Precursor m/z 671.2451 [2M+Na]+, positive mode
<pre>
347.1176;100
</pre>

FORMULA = C19H17FN2O2
INSTRUMENT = Bruker timsTOF Pro 2
COLLISION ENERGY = stepped 20/40/60 eV
CCS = 245.3
